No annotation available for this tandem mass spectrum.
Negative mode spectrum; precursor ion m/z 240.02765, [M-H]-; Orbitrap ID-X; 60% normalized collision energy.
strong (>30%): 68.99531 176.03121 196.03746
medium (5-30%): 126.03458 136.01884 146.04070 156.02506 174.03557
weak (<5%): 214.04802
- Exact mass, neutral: 241.0351
- Which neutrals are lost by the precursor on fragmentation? CO2 (carbon dioxide) to 196.03746
- Molecular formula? C11H6F3NO2
- What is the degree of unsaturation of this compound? 8
- Give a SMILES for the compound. O=C(O)c1cnc2ccccc2c1C(F)(F)F
